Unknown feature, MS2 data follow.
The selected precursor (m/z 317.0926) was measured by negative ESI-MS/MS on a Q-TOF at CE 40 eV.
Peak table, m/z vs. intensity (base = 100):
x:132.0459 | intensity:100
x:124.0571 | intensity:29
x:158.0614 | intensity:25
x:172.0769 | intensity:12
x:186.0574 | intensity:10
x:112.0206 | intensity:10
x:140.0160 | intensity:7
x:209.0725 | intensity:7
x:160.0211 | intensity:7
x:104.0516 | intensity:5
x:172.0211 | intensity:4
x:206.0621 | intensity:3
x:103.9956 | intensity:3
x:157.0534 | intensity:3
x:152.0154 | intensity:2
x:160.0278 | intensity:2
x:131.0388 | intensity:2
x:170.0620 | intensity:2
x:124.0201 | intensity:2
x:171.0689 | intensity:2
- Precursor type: [M-H]-
- Monoisotopic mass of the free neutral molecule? 318.0991
- Proposed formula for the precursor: C14H13F4N2O2-
- Fragment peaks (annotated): 158.0614 C10H8NO-, 132.0459 C8H6NO-, 124.0571 C7H7FN-
- what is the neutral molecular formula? C14H14F4N2O2
- Substructures: amide, lactam, benzene ring, trifluoromethyl, aryl fluoride
- Structure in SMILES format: Cc1ccc(NC(=O)C2CC(=O)N(CC(F)(F)F)C2)c(F)c1
